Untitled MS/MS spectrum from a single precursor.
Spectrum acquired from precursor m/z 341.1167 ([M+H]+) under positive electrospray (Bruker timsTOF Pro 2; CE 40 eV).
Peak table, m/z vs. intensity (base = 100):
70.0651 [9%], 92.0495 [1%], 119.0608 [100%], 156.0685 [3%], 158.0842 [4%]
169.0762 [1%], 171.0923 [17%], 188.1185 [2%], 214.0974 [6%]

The [M+H]+ assignment implies a neutral mass of 341.1167 - 1.0073 = 340.1094 Da.
Of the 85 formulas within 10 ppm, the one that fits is C18H17ClN4O (+1.0 ppm, RDBE 12).
Fragments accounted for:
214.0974 C12H12N3O+, loss of C6H6ClN
171.0923 C11H11N2+, loss of C7H7ClN2O
158.0842 C10H10N2+, loss of C8H8ClN2O
119.0608 C7H7N2+, loss of C11H11ClN2O
70.0651 C4H8N+, loss of C14H10ClN3O; pyrrolinium (proline/pyrrolidine immonium)
Answer: C18H17ClN4O, O=C(Nc1ccc(Cl)cc1)N1CCCC1c1nc2ccccc2[nH]1
